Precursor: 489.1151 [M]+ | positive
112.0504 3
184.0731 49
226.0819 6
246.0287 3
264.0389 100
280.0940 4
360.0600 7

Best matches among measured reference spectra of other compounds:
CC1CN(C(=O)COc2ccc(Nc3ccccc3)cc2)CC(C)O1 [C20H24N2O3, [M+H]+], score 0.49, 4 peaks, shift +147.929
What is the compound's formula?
C14H27N4O11P2+
Class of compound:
Pyrimidine ribonucleotides
Substructure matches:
alcohol, quaternary ammonium, phosphate, pyrimidine
Propose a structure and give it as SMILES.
C[N+](C)(C)CCOP(=O)(O)OP(=O)(O)OCC1OC(n2ccc(N)nc2=O)C(O)C1O
Identify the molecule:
CDP-choline
MS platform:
Orbitrap ID-X
CE:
NCE 30%
